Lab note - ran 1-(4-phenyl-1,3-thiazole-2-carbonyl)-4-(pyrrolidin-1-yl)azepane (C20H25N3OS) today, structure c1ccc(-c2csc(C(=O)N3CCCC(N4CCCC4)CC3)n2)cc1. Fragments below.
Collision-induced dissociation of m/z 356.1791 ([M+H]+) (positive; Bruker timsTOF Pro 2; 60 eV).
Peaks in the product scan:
dominant	160.022,188.017
intermediate	89.039,116.050,133.011,159.015
